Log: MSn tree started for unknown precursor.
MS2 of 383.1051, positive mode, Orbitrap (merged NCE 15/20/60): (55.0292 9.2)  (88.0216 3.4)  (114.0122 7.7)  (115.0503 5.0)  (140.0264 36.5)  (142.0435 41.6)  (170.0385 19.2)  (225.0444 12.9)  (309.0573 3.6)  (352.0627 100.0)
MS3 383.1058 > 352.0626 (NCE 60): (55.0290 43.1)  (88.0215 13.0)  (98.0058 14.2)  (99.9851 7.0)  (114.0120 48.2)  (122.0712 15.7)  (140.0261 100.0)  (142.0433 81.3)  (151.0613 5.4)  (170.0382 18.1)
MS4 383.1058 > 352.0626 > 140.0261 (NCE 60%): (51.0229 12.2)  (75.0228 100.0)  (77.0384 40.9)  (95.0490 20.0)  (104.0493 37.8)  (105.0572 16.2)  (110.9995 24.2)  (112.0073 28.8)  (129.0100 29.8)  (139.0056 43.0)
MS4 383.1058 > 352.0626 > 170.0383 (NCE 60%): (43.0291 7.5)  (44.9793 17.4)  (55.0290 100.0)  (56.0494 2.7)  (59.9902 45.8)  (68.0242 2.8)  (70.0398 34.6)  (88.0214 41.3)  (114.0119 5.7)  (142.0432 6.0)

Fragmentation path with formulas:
C15H20ClN6O2S+ -(CH5N)-> C14H15ClN5O2S+ -(C7H8N4O2S)-> C7H7ClN+
C15H20ClN6O2S+ -(CH5N)-> C14H15ClN5O2S+ -(C8H7ClN2O)-> C6H8N3OS+
1. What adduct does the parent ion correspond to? [M+H]+
2. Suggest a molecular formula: C15H19ClN6O2S
3. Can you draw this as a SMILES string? Clc1cccc(NCc2nnc(SCC(=O)NC(=O)NC)n2CC)c1
